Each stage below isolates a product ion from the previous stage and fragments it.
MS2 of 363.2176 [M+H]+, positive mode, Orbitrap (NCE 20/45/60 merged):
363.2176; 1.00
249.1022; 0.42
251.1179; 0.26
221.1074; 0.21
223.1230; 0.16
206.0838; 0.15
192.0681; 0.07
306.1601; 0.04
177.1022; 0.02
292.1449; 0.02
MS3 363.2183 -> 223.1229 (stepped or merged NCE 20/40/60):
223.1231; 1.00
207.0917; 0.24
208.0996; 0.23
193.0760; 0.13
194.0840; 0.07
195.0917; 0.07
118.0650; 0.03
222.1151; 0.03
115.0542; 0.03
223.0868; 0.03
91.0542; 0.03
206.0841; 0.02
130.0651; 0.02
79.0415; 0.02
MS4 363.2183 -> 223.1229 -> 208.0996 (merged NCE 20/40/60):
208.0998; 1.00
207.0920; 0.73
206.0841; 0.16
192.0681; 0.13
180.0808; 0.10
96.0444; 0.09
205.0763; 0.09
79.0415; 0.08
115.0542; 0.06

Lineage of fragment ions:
C22H27N4O+ -(C7H12N2O)-> C15H15N2+ -(CH3)-> C14H12N2+
- Which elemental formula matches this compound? C22H26N4O
- What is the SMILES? CCc1ccc(-c2cn3cc(C(=O)N4CCCN(C)CC4)ccc3n2)cc1
- Molecule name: 1-[2-(4-ETHYLPHENYL)IMIDAZO[1,2-A]PYRIDINE-6-CARBONYL]-4-METHYL-1,4-DIAZEPANE
